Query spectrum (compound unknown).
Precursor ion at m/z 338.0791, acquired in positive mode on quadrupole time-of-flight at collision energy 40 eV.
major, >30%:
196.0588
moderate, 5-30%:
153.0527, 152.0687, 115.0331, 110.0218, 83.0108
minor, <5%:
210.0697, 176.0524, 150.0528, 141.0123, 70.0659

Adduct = [M+H]+
Neutral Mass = 337.0708
Precursor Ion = C12H15F3N3O3S+
Formula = C12H14F3N3O3S
Rdbe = 6
Groups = amide, carbamate, pyrrolidine, thiazole, trifluoromethyl
Smiles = CN(C(=O)C1CCCN1C(=O)OCC(F)(F)F)c1nccs1
